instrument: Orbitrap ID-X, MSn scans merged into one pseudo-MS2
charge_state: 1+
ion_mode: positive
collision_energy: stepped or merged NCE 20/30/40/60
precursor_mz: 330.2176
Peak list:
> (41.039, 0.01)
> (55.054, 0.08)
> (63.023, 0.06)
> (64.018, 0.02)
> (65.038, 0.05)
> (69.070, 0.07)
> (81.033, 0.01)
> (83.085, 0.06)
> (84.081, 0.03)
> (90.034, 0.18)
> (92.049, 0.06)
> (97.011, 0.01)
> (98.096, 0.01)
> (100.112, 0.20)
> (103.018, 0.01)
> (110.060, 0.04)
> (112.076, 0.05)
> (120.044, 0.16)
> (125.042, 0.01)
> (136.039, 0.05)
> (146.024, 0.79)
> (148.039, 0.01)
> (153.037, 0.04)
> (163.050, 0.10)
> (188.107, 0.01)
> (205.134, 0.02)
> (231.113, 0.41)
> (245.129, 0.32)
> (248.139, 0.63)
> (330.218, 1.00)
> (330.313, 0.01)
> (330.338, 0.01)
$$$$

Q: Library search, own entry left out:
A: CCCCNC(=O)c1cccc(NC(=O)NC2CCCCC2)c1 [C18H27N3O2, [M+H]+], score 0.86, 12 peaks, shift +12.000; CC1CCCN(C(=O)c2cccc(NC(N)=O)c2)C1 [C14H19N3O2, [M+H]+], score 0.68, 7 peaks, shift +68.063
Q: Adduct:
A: [M+H]+
Q: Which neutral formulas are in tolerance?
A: C19H27N3O2 (0.0 ppm), C10H29FN7O2P (-0.3 ppm), C9H25F2N9O2 (+1.2 ppm); 11 CHNOPSFCl formulas within 5 ppm
Q: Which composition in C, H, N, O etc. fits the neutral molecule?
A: C19H27N3O2
Q: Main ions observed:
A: 248.139 C13H18N3O2+; 245.129 C14H17N2O2+; 231.113 C13H15N2O2+; 146.024 C8H4NO2+; 100.112 C6H14N+
Q: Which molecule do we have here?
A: N-cyclohexyl-N'-[3-(1-piperidinylcarbonyl)phenyl]urea
Q: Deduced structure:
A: O=C(Nc1cccc(C(=O)N2CCCCC2)c1)NC1CCCCC1
